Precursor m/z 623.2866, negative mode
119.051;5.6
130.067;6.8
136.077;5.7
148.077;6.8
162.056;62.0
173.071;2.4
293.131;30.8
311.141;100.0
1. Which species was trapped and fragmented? [2M-H]-
2. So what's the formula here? C18H20N2O3
3. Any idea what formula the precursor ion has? C36H39N4O6-
4. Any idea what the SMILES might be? O=C(NCCc1cccc(O)c1)NC1c2ccccc2CC1O
5. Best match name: 3-[(1S,2R)-2-hydroxy-2,3-dihydro-1H-inden-1-yl]-1-[2-(3-hydroxyphenyl)ethyl]urea
6. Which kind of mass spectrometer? Bruker timsTOF Pro 2
7. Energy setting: stepped 20/40/60 eV
8. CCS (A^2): 233.2
